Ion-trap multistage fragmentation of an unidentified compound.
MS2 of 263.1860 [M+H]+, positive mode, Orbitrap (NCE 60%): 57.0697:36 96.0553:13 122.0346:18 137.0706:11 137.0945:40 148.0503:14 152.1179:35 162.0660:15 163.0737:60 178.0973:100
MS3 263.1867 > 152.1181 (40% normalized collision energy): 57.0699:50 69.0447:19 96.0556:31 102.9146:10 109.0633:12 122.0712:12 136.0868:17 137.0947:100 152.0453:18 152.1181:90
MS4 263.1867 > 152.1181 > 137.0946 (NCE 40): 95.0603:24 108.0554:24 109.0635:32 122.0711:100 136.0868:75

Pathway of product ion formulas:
C14H23N4O+ -(C6H9NO)-> C8H14N3+ -(CH3)-> C7H11N3+
FORMULA: C14H22N4O
SMILES: CC1CC(NC(=O)Nc2cnc(C(C)(C)C)nc2)C1
